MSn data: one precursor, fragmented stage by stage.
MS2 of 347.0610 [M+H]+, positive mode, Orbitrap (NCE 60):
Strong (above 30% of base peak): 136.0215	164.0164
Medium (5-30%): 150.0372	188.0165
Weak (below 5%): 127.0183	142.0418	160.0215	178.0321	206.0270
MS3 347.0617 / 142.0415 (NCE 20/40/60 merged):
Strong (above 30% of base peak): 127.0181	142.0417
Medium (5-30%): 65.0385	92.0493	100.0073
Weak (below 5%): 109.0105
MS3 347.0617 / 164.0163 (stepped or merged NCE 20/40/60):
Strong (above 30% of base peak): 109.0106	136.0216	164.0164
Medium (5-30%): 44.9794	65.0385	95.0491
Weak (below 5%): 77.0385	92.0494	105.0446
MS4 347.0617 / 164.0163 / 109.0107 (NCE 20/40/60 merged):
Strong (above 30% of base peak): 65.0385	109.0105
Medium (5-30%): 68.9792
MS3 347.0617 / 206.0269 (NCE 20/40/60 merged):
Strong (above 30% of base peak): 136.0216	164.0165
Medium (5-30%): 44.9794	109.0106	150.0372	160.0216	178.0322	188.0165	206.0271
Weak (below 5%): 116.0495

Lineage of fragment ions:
C17H16ClN2O2S+, minus C10H7NO2S gives C7H9ClN+
C17H16ClN2O2S+, minus C9H10ClNO gives C8H6NOS+, minus C2HNO gives C6H5S+
C17H16ClN2O2S+, minus C7H8ClN gives C10H8NO2S+
formula: C17H15ClN2O2S
smiles: CN(C(=O)CC1Sc2ccccc2NC1=O)c1ccc(Cl)cc1
